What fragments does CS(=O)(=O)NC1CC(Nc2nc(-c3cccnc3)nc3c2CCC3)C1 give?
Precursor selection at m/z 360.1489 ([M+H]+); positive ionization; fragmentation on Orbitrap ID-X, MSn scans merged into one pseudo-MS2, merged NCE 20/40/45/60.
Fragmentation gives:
Strong (over 30%):
213.113, 239.129, 360.148
Medium (5 to 30%):
70.065, 80.049, 105.045, 107.060, 108.081, 109.076, 135.092, 196.087, 211.098, 212.118
Weak (up to 5%):
133.076, 223.098, 265.145
